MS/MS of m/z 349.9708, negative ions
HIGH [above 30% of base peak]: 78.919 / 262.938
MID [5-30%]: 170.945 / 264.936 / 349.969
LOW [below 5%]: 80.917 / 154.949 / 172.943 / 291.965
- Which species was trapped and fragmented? [M-H]-
- What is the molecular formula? C11H14BrNO5S
- Which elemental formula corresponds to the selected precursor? C11H13BrNO5S-
- What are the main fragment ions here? 262.938 C8H8BrO3S-; 170.945 C6H4BrO-; 78.919 Br-
- Neutral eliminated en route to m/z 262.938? C3H5NO2
- Degree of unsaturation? 5
- Give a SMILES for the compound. CCOc1ccc(S(=O)(=O)N(C)CC(=O)O)cc1Br
- Instrument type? Bruker timsTOF Pro 2
- Energy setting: 20/40/60 eV combined
- CCS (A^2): 169.3
